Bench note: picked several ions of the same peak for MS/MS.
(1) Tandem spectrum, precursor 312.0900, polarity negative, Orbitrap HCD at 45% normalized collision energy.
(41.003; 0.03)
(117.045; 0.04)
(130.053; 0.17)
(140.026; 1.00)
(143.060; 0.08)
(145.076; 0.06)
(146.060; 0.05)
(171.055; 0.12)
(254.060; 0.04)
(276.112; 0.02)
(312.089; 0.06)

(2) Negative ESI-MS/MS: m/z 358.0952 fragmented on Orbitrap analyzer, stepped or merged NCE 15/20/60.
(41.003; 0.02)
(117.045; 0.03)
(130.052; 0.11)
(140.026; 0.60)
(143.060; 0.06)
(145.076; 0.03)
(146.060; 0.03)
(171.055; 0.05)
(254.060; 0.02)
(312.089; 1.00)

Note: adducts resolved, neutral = 313.0973 from 312.0900 as [M-H]-; 313.0970 from 358.0952 as [M+HCOO]-.
FORMULA	C17H16ClN3O
FRAGMENTS	from the [M-H]- precursor, 171.055 C10H7N2O-; 146.060 C9H8NO-; 145.076 C9H9N2-; 143.060 C9H7N2-; 130.053 C8H6N2-
SMILES	Cc1ccc(NC(=O)CCc2ccc3nc[nH]c3c2)cc1Cl
NAME	3-(1H-1,3-BENZODIAZOL-5-YL)-N-(3-CHLORO-4-METHYLPHENYL)PROPANAMIDE
